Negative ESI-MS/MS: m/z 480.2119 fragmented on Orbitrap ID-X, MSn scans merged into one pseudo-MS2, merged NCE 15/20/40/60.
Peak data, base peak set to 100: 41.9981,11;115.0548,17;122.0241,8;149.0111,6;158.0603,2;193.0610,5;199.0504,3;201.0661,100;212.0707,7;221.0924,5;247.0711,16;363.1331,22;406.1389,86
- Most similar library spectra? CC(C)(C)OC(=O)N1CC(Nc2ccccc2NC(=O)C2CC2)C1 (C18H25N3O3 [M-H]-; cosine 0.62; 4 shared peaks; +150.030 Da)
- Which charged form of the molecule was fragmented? [M-H]-
- What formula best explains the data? C26H31N3O6
- Are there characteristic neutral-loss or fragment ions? 41.9981 = cyanate
- Structural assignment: CC(NC(=O)C1Cc2ccccc2CN1C(=O)OC(C)(C)C)C(=O)Nc1ccc2c(c1)OCCO2
